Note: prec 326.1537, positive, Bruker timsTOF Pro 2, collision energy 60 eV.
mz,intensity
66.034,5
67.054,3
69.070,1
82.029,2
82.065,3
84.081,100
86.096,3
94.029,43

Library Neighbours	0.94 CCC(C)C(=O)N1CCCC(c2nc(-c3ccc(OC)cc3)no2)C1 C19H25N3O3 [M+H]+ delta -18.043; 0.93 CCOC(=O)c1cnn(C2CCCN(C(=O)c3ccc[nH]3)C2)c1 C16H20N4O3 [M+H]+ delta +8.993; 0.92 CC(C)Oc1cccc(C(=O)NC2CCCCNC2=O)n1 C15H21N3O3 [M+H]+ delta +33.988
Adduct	[M+H]+
Formula	C15H23N3O3S
Fragments	94.029 C5H4NO+, 84.081 C5H10N+, 66.034 C4H4N+
Diagnostic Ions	84.081 = tetrahydropyridinium (piperidine type)
Smiles	O=C(c1ccc[nH]1)N1CCCC(S(=O)(=O)NC2CCCC2)C1
